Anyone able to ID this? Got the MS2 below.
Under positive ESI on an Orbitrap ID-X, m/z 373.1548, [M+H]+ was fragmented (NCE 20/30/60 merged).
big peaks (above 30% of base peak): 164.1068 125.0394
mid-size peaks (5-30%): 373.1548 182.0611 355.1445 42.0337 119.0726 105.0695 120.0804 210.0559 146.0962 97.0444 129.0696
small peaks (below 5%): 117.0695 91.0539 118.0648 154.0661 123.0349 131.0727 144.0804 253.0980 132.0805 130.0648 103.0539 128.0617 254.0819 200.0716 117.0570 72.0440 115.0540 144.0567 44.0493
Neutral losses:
H2O (water) to 355.1445
Give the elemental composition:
C20H21FN2O4
Functional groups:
amide; benzene ring; morpholine; aryl fluoride
Suggested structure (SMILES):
C1COC(c2ccccc2)CN1C(=O)CNC(=O)COc1ccc(F)cc1
